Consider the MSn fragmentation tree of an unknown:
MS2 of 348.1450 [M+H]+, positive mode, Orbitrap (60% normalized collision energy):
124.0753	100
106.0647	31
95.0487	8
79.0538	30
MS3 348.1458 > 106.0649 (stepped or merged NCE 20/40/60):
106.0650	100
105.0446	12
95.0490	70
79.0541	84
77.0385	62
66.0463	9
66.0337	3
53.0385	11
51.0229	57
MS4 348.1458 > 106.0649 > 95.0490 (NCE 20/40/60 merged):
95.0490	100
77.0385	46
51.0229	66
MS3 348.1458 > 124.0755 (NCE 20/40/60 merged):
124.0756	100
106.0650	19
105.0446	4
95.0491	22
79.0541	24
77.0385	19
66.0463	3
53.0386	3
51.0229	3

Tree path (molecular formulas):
C19H18N5O2+ -(C12H10N4O2)-> C7H8N+
Which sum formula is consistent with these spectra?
C19H17N5O2
Can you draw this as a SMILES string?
Cc1cnc(-c2nc(-c3cccc(-n4c(C)c[nH]c4=O)c3)no2)c(C)c1
